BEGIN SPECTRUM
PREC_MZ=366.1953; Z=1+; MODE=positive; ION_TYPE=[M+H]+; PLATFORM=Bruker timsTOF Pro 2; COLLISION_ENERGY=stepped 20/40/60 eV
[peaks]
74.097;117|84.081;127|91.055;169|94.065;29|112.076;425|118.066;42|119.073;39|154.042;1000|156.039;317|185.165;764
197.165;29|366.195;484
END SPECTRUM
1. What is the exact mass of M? 365.1870
2. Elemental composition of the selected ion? C19H29ClN3O2+
3. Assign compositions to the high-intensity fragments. 185.165 C10H21N2O+, 154.042 C8H9ClN+, 112.076 C6H10NO+
4. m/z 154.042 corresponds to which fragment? C8H9ClN+
5. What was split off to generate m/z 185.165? C9H8ClNO
6. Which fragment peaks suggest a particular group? 84.081 = tetrahydropyridinium (piperidine type)
7. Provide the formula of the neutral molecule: C19H28ClN3O2
8. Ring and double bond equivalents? 7
9. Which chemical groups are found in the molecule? amide; aniline nitrogen; benzene ring; piperidine; aryl chloride
10. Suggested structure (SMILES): Cc1ccc(Cl)c(NCC(=O)N2CCC(C(=O)N(C)C(C)C)CC2)c1
